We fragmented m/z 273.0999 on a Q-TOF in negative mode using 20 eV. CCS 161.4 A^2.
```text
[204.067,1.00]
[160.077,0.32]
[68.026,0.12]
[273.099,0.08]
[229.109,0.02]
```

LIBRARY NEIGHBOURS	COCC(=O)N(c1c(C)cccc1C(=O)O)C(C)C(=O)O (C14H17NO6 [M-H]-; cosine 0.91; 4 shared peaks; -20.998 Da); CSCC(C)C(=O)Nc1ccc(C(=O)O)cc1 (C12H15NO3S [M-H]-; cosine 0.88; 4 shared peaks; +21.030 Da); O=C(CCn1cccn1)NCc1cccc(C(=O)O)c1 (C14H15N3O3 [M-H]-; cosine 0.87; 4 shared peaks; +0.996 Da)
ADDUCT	[M-H]-
NEUTRAL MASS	274.1066
FORMULA	C13H14N4O3
FRAGMENTS	204.067 C11H10NO3-, 160.077 C10H10NO-, 68.026 C2H2N3-
NAME	3-{[3-(1H-1,2,3-triazol-1-yl)propanamido]methyl}benzoic acid
SMILES	O=C(CCn1ccnn1)NCc1cccc(C(=O)O)c1
